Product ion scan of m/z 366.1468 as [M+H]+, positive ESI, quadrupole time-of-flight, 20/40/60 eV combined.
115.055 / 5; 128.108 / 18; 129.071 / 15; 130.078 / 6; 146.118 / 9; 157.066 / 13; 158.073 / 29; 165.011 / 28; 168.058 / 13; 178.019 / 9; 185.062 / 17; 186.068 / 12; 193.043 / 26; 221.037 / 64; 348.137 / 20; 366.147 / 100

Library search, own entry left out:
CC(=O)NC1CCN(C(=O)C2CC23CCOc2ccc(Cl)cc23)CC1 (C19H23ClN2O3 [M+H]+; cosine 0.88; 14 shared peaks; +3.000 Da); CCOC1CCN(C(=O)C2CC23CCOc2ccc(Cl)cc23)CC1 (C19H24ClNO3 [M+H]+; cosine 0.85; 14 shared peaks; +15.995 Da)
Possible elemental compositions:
C19H24ClNO4 (+0.4 ppm), C13H27F3NO3PS (-1.7 ppm), C13H19N9O2S (+3.5 ppm); 84 CHNOPSFCl formulas within 10 ppm
Composition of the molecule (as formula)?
C19H24ClNO4
The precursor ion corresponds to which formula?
C19H25ClNO4+
Which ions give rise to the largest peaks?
348.137 C19H23ClNO3+, 221.037 C12H10ClO2+, 193.043 C11H10ClO+, 185.062 C12H9O2+, 165.011 C9H6ClO+, 157.066 C11H9O+, 129.071 C10H9+, 128.108 C7H14NO+
What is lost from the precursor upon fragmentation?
H2O (water) to 348.137
Which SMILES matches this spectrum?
O=C(NCC1(CCO)CCOC1)C1CC12CCOc1ccc(Cl)cc12
